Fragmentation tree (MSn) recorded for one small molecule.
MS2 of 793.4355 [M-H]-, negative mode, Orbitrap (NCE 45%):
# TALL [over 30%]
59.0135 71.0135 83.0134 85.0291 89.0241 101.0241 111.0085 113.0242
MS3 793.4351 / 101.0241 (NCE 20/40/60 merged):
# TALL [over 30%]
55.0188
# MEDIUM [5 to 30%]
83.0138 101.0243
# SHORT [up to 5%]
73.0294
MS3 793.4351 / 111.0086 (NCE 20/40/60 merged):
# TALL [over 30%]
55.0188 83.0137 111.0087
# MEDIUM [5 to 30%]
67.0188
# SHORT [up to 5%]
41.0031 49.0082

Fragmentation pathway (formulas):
C42H65O14-, minus C38H60O11 gives C4H5O3-
C42H65O14-, minus C37H62O11 gives C5H3O3-
1. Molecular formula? C42H66O14
2. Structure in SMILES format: CC1(C)CCC2(C(=O)O)CCC3(C)C(=CCC4C5(C)CCC(OC6OC(C(=O)O)C(O)C(OC7OC(CO)C(O)C(O)C7O)C6O)C(C)(C)C5CCC43C)C2C1
3. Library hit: Calenduloside G
